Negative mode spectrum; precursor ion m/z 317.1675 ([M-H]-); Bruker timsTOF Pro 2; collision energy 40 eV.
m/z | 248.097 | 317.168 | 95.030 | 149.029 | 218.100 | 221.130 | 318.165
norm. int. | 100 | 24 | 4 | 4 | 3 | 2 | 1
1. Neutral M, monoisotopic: 318.1744
2. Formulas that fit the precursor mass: C18H23FN2O2 (+1.3 ppm), C13H26F4N2S (-1.6 ppm), C15H24F2N2O3 (-2.3 ppm), C13H23F5N2O (+5.4 ppm), C15H27FN2O2S (-9.3 ppm); 24 CHNOPSFCl formulas within 10 ppm
3. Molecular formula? C18H23FN2O2
4. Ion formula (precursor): C18H22FN2O2-
5. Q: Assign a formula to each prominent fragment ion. 248.097 C13H13FN2O2-; 149.029 C8H4FNO-; 95.030 C6H4F-
6. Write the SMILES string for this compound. CN1C(=O)CCC1C(=O)NC(c1ccc(F)cc1)C1CCCC1
7. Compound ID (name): N-[cyclopentyl(4-fluorophenyl)methyl]-1-methyl-5-oxopyrrolidine-2-carboxamide
